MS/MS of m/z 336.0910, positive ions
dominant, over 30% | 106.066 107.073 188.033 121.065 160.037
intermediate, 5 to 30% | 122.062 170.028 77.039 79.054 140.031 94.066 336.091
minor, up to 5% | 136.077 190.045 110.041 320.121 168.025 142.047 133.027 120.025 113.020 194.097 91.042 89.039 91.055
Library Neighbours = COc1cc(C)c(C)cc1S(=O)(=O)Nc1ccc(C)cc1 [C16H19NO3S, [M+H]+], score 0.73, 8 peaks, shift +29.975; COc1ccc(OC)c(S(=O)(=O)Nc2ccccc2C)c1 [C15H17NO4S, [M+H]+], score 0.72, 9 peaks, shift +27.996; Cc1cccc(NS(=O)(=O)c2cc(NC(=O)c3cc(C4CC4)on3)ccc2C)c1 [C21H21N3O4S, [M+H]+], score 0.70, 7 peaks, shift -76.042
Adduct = [M+H]+
Neutral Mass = 335.0827
Formula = C16H17NO5S
Smiles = COc1ccc(CC(=O)O)cc1S(=O)(=O)Nc1ccc(C)cc1
Instrument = Bruker timsTOF Pro 2
Collision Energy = 20/40/60 eV combined
Ccs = 170.9
